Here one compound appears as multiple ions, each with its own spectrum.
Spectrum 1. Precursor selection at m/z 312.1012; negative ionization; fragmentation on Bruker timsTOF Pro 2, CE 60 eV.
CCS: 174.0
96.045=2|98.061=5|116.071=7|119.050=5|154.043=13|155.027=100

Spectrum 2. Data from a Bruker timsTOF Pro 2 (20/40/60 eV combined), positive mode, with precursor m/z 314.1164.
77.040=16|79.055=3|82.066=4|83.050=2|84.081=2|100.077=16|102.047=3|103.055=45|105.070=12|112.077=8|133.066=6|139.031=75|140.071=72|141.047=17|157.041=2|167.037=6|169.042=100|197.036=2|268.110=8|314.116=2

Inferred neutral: 313.1085 from 312.1012 as [M-H]-; 313.1091 from 314.1164 as [M+H]+
So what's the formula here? C15H20ClNO4. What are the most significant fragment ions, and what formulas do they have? from the [M-H]- precursor, 155.027 C8H8ClO-, 154.043 C8H9ClN-, 119.050 C8H7O-, 116.071 C5H10NO2-, 98.061 C5H8NO-. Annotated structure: Cc1cc(OCC(=O)NC(C)CCC(=O)O)cc(C)c1Cl.
